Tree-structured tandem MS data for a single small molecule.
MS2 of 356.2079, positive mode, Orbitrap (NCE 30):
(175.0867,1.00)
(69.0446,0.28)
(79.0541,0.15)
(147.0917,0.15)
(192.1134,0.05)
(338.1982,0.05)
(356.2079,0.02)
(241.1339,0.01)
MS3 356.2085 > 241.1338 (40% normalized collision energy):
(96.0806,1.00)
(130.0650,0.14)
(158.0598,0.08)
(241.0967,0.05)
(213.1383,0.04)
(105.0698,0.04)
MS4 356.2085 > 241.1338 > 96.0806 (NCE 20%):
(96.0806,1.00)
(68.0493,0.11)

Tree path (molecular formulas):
C19H26N5O2+ -(C4H9N3O)-> C15H17N2O+ -(C9H7NO)-> C6H10N+
ADDUCT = [M+H]+
FORMULA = C19H25N5O2
SMILES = Cc1nc(C2CC2)nc(C)c1C(=O)NC1CC(Cn2cccn2)CC1O
